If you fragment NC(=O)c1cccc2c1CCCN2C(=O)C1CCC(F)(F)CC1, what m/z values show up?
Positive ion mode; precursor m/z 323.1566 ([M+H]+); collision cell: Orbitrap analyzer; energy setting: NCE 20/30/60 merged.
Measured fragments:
mass/charge | abundance
:--- | :---
79.0539 | 0.18
99.0602 | 0.35
106.0648 | 0.27
132.0805 | 0.04
134.0961 | 0.25
160.0753 | 0.08
177.1017 | 0.11
188.1070 | 0.07
231.1126 | 0.04
260.1441 | 0.05
303.1503 | 1.00
323.1567 | 0.07
